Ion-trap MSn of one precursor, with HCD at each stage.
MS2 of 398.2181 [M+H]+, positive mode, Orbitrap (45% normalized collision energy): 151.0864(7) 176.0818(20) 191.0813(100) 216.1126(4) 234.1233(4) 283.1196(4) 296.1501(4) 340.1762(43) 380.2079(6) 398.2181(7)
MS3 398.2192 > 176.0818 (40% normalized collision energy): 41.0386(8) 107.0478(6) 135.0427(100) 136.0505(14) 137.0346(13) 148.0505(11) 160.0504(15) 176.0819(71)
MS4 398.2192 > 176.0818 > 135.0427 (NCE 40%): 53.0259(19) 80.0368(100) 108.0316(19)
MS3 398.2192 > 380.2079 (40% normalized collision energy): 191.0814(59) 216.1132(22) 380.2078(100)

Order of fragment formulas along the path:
C21H28N5O3+ -(C12H18N2O2)-> C9H10N3O+ -(C3H5)-> C6H5N3O+
C21H28N5O3+ -(H2O)-> C21H26N5O2+
{"formula": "C21H27N5O3", "smiles": "CC1CN(c2ccc(NC(=O)c3ccc(N4CCOCC4)nc3)cn2)CC(C)O1"}
